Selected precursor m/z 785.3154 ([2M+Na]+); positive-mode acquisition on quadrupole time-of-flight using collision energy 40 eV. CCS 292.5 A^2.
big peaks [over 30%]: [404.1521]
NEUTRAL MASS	381.1623
FORMULA	C20H23N5OS
FRAGMENTS	404.1521 C20H23N5NaOS+
